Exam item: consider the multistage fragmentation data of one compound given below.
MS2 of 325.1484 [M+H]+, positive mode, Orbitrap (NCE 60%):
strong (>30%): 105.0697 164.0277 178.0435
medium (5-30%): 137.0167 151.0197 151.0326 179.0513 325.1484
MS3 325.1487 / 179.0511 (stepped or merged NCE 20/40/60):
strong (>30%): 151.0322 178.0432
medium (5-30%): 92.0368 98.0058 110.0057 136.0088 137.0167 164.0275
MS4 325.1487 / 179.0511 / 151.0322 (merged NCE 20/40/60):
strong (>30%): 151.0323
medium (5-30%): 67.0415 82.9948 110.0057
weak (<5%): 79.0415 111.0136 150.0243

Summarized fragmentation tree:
C18H21N4S+, minus C10H12N gives C8H9N3S+, minus CH2N gives C7H7N2S+
FORMULA	C18H20N4S
SMILES	c1ccc(CCN2CCN(c3nc4cnccc4s3)CC2)cc1
